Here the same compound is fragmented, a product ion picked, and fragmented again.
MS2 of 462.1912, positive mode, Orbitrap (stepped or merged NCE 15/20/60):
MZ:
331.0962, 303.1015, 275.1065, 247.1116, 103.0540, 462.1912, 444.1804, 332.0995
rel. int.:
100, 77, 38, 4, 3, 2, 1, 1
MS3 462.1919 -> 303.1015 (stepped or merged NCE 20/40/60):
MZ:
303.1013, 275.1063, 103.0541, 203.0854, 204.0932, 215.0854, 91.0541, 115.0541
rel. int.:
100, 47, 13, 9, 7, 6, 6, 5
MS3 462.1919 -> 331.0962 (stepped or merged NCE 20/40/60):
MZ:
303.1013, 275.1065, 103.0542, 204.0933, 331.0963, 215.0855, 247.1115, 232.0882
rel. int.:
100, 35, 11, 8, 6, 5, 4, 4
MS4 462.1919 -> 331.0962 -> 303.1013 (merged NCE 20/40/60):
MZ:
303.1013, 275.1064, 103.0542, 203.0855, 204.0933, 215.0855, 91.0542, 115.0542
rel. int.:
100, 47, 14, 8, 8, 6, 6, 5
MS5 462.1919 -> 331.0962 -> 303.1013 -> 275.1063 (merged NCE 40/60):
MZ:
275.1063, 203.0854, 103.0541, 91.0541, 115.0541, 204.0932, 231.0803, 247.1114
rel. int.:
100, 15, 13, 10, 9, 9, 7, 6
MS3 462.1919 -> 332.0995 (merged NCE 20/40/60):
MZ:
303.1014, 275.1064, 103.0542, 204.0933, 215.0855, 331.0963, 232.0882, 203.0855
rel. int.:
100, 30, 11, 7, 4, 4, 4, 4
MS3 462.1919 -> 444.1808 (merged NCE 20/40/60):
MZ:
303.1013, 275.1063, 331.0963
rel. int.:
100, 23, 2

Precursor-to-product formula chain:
C27H28NO6+ -(C7H13NO3)-> C20H15O3+
C27H28NO6+ -(C6H13NO2)-> C21H15O4+ -(CO)-> C20H15O3+ -(CO)-> C19H15O2+
C27H28NO6+ -(H2O)-> C27H26NO5+
The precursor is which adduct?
[M+H]+
What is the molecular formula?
C27H27NO6
What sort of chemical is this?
Benzofurans
Title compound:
EiM07-29288
Enter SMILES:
Cc1oc2cc3oc(=O)c(CC(=O)NC(CC(C)C)C(=O)O)c(C)c3cc2c1-c1ccccc1
